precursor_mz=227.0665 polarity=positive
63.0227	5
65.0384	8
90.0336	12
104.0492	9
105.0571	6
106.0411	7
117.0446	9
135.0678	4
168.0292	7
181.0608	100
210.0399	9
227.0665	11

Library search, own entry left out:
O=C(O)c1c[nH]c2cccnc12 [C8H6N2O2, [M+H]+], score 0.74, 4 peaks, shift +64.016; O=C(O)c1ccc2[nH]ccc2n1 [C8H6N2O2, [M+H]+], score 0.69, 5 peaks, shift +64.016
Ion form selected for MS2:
[M+H]+
How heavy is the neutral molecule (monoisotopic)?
226.0590
What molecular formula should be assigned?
C9H10N2O5
What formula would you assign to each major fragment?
210.0399 C9H8NO5+; 181.0608 C8H9N2O3+; 90.0336 C6H4N+
Classification:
Organic acids and derivatives > Carboxylic acids and derivatives > Amino acids, peptides, and analogues
Which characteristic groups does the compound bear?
carboxylic acid; phenol; primary amine; nitro; benzene ring
Top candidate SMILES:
NC(Cc1ccc(O)c([N+](=O)[O-])c1)C(=O)O
Name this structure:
3-Nitro-L-tyrosine
Instrument:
Orbitrap ID-X
Energy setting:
stepped or merged NCE 15/20/60
